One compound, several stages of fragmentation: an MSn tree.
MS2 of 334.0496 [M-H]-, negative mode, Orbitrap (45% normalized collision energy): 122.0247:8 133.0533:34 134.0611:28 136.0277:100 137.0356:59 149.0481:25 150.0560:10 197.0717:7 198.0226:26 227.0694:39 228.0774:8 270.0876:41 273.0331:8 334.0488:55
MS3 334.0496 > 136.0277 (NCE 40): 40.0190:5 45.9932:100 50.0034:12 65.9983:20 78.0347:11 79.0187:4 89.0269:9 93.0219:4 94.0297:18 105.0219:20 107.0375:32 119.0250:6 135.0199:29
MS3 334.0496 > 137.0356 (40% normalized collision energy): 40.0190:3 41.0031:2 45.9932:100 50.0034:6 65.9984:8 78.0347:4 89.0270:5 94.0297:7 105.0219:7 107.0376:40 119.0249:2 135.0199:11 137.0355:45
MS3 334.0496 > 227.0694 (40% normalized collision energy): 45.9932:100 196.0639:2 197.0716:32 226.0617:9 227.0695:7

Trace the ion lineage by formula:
C14H12N3O5S- -(C8H8NO3S)-> C6H4N2O2-
C14H12N3O5S- -(C8H7NO3S)-> C6H5N2O2-
Identify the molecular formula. C14H13N3O5S. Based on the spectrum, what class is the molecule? Sulfanilides. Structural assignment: CC(=O)Nc1ccc(S(=O)(=O)Nc2ccc([N+](=O)[O-])cc2)cc1. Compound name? sulfanitran.
